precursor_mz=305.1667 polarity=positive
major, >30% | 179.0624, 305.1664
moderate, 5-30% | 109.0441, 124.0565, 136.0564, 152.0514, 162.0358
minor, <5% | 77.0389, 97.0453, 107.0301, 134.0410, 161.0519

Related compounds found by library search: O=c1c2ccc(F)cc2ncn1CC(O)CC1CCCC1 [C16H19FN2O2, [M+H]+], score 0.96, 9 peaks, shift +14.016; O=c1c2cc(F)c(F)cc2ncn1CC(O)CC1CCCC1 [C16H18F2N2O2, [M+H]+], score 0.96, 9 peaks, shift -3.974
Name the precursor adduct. [M+H]+
Possible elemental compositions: C12H24F4N2S (-0.7 ppm), C14H22F2N2O3 (-1.4 ppm), C17H21FN2O2 (+2.4 ppm), C7H19F3N8O2 (+3.7 ppm), C12H24N4O3S (+8.3 ppm); 23 CHNOPSFCl formulas within 10 ppm
Which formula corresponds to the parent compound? C17H21FN2O2
Assign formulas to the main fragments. 179.0624 C9H8FN2O+, 162.0358 C9H5FNO+, 109.0441 C7H6F+
What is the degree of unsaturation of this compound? 8
Can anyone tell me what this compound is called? 3-(3-cyclopentyl-2-hydroxypropyl)-7-fluoro-6-methyl-3,4-dihydroquinazolin-4-one
What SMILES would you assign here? Cc1cc2c(=O)n(CC(O)CC3CCCC3)cnc2cc1F
Which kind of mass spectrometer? Bruker timsTOF Pro 2
Collision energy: 20/40/60 eV combined
Collision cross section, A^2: 176.0
